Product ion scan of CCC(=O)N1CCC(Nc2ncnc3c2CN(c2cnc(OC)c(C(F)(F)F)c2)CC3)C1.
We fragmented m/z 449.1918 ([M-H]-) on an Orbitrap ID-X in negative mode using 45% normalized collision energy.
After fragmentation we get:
mz:
68.995 72.045 112.985 120.056 158.072 160.088 172.088 176.020 179.082 189.114 191.043 245.140 393.164 449.191
int:
17 21 20 5 4 35 16 16 2 57 2 100 3 4
annotation:
[CF3-] [C3H6NO-] - [C6H6N3-] [C9H8N3-] [C9H10N3-] [C10H10N3-] - - [C10H13N4-] - [C13H17N4O-] [C21H19F2N6-] [C21H24F3N6O2-]
